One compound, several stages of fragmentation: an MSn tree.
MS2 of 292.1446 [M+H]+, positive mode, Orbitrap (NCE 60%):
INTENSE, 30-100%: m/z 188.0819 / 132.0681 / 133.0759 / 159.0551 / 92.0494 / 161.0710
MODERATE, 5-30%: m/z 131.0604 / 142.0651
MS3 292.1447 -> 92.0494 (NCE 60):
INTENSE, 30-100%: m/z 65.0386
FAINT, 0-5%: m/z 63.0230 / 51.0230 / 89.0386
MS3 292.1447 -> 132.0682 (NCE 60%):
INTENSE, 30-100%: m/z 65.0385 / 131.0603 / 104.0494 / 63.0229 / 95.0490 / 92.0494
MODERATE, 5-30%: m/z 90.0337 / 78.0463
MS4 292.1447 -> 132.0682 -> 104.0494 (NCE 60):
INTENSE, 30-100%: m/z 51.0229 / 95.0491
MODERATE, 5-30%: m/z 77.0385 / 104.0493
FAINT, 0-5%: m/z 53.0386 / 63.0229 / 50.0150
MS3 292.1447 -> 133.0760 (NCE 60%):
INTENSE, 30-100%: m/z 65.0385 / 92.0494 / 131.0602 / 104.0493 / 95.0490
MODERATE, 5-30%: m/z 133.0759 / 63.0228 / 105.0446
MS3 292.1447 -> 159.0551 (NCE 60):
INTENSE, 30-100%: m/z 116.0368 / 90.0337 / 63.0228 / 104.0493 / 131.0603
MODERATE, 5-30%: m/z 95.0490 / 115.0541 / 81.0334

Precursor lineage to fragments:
C18H18N3O+ -(C10H10NO)-> C8H8N2+ -(CH2N)-> C7H6N+
C18H18N3O+ -(C10H9NO)-> C8H9N2+
C18H18N3O+ -(C9H11N)-> C9H7N2O+
Proposed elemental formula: C18H17N3O
Write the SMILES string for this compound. Cn1cnc2cc(C(=O)N3CCc4ccccc4C3)ccc21
